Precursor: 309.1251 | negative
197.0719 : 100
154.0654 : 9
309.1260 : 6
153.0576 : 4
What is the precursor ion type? [M-H]-
What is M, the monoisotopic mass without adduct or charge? 310.1317
Molecular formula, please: C18H18N2O3
Major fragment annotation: 197.0719 C12H9N2O-, 154.0654 C11H8N-
Putative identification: (1R,2S)-2-(6-phenylpyridine-2-amido)cyclopentane-1-carboxylic acid
Inferred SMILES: O=C(NC1CCCC1C(=O)O)c1cccc(-c2ccccc2)n1
Instrument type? Bruker timsTOF Pro 2
Collision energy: 40 eV
Collision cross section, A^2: 178.7
